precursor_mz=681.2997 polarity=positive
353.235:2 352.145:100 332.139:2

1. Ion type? [2M+Na]+
2. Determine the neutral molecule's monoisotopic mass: 329.1551
3. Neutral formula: C15H21F2N3O3
4. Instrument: Bruker timsTOF Pro 2
5. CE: stepped 20/40/60 eV
6. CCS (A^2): 256.2
